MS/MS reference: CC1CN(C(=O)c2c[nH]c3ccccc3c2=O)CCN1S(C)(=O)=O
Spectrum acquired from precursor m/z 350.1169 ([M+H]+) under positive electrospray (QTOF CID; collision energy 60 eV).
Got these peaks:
• 85.077 ... 19
• 89.039 ... 24
• 101.108 ... 3 C5H13N2+
• 116.050 ... 100 C8H6N+
• 128.050 ... 20 C9H6N+
• 144.045 ... 53 C9H6NO+
• 172.040 ... 89 C10H6NO2+
